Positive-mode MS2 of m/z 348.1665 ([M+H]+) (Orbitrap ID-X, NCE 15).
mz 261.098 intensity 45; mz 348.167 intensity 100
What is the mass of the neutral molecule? 347.1594. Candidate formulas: C16H21N5O4 (-0.4 ppm), C15H29Cl2F2NO (-0.6 ppm), C18H28Cl2FN (+2.7 ppm), C15H25NO8 (+3.5 ppm); 25 CHNOPSFCl formulas within 5 ppm. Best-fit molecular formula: C16H21N5O4. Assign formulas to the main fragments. 261.098 C12H13N4O3+. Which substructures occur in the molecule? tertiary amine; morpholine; imidazole; pyrimidine. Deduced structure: Cc1oc2nc3c(c(=O)n(CCN4CCOCC4)c(=O)n3C)n2c1C. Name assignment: 1,6,7-trimethyl-3-(2-morpholinoethyl)oxazolo[2,3-f]purine-2,4(1H,3H)-dione.
